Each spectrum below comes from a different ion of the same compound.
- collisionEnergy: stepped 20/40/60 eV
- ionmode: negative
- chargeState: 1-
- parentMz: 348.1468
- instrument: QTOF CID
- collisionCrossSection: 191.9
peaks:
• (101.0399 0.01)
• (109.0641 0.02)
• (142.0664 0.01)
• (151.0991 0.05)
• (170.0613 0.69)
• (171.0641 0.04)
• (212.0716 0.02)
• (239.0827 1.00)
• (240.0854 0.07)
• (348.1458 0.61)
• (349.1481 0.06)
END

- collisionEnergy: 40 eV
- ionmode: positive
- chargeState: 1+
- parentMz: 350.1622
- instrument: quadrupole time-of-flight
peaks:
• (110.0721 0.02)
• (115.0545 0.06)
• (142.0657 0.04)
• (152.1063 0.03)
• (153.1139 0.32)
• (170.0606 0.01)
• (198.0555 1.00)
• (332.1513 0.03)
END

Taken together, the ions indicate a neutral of 349.1541 from 348.1468 as [M-H]-, 349.1549 from 350.1622 as [M+H]+.
1. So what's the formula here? C19H19N5O2
2. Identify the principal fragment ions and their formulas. from the [M-H]- precursor, 239.0827 C14H11N2O2-, 170.0613 C11H8NO-, 151.0991 C7H11N4-
3. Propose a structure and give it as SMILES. CCc1nnc2n1CCN(C(=O)c1ccc(-c3ccccc3)[nH]c1=O)C2
